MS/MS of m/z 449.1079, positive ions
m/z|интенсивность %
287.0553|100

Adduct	[M+H]+
Neutral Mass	448.1006
Formula	C21H20O11
Smiles	O=c1cc(-c2ccc(O)c(O)c2)oc2cc(OC3OC(CO)C(O)C(O)C3O)cc(O)c12
Name	Cynaroside
Reported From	Cynara cardunculus, Olea europaea and others
Instrument	Orbitrap ID-X
Collision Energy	NCE 30
